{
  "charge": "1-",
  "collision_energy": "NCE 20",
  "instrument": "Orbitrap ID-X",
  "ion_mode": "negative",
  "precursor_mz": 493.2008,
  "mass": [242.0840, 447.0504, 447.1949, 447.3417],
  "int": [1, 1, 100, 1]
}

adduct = [M+HCOO]-
neutral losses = CH2O2 (formic acid from the adduct) to 447.1949
formula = C24H25FN6O2
smiles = CC(C)Oc1ccc(C(=O)NCCn2ncc3c(NCc4ccc(F)cc4)ncnc32)cc1
